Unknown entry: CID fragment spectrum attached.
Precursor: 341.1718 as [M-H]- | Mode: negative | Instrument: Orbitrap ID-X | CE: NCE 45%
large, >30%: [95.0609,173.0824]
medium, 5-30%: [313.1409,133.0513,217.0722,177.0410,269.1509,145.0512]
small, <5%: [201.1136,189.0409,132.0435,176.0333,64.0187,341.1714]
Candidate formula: C17H22N6O2. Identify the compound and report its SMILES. CCn1c(NCCCn2nc(C)cc2C)nc2cc(C(=O)O)cnc21. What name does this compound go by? 2-{[3-(3,5-dimethyl-1H-pyrazol-1-yl)propyl]amino}-3-ethyl-3H-imidazo[4,5-b]pyridine-6-carboxylic acid.
